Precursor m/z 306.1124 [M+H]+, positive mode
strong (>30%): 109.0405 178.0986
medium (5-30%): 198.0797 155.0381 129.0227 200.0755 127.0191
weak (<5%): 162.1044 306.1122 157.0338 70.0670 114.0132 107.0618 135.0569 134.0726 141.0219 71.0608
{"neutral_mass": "305.1043", "candidate_formulas": "C11H19N3O5S (+1.9 ppm), C14H16ClN5O (+2.6 ppm), C15H11N7O (+8.6 ppm); 47 CHNOPSFCl formulas within 10 ppm", "formula": "C14H16ClN5O", "fragments": "198.0797 C9H13ClN3+, 155.0381 C7H8ClN2+, 129.0227 C5H6ClN2+, 109.0405 C5H5N2O+", "groups": "amide; pyridine; piperazine; pyrazole; aryl chloride", "smiles": "c1cc(N2CCN(C(=O)c3cn[nH]c3C)CC2)c(Cl)cn1", "instrument": "Bruker timsTOF Pro 2", "collision_energy": "40 eV", "ccs": "173.8"}
